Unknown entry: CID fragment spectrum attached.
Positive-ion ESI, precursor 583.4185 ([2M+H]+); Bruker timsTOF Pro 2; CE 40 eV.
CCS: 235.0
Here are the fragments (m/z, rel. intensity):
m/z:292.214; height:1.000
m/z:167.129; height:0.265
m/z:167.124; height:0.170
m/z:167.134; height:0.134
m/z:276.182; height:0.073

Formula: C15H25N5O
Name: 3-{3-[(1H-1,2,4-triazol-1-yl)methyl]piperidine-1-carbonyl}cyclohexan-1-amine
Smiles: NC1CCCC(C(=O)N2CCCC(Cn3cncn3)C2)C1
